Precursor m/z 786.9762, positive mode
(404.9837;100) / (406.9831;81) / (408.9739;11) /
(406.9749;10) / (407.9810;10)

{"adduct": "[2M+Na]+", "neutral_mass": "381.9946", "formula": "C16H12Cl2N2O3S", "instrument": "Bruker timsTOF Pro 2", "collision_energy": "40 eV", "ccs": "263.9"}
